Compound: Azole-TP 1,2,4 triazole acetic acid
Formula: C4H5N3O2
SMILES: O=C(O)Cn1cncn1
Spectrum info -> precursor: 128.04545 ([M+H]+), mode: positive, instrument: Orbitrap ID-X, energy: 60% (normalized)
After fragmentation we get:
70.03963 100
43.02893 9
82.03966 5
55.02886 5
